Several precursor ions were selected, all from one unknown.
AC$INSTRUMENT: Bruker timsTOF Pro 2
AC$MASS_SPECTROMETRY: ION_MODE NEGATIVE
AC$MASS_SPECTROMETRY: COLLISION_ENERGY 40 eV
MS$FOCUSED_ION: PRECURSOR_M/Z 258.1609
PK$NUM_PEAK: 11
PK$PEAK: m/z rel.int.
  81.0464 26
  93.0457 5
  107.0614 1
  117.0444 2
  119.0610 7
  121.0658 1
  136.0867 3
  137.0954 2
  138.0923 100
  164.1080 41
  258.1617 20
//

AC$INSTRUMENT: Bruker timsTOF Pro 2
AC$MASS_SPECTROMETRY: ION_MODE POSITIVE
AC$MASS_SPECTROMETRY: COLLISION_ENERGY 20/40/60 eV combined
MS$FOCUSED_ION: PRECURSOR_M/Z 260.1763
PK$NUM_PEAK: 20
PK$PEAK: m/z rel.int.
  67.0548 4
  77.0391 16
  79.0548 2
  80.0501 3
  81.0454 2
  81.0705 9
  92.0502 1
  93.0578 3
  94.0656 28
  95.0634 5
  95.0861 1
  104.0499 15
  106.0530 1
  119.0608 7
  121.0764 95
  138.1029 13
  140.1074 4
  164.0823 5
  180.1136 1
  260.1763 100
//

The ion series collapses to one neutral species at 259.1682 from 258.1609 as [M-H]-, 259.1690 from 260.1763 as [M+H]+.
formula	C15H21N3O
fragments	from the [M-H]- precursor, 164.1080 C10H14NO-; 138.0923 C8H12NO-; 119.0610 C7H7N2-; 93.0457 C5H5N2-; 81.0464 C4H5N2-
smiles	O=C(CC1CCC2CC12)NC1CCc2[nH]cnc2C1
